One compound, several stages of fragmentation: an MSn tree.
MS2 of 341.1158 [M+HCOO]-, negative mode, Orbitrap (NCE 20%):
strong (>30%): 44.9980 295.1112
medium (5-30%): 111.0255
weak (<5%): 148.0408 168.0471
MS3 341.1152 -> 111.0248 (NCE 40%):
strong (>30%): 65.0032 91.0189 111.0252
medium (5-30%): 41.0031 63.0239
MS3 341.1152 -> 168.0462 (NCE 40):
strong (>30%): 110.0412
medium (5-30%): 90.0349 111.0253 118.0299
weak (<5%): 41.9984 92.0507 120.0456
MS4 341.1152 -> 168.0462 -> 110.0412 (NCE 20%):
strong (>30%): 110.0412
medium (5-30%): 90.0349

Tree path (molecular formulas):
C15H18FN2O6- -(C9H14N2O5)-> C6H4FO-
C15H18FN2O6- -(C7H11NO4)-> C8H7FNO2- -(C2H2O2)-> C6H5FN-
- What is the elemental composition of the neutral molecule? C14H17FN2O4
- Predicted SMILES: NC(=O)C1(O)CCN(C(=O)COc2ccccc2F)CC1
- Common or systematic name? 1-[2-(2-fluorophenoxy)acetyl]-4-hydroxypiperidine-4-carboxamide
